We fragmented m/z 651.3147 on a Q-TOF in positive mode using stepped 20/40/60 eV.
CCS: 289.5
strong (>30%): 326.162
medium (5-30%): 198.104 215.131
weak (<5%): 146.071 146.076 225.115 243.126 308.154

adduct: [2M+H]+
formula: C17H19N5O2
rdbe: 11
name: 5-[2-(3-phenyl-1H-1,2,4-triazol-5-yl)pyrrolidine-1-carbonyl]pyrrolidin-2-one
smiles: O=C1CCC(C(=O)N2CCCC2c2nc(-c3ccccc3)n[nH]2)N1
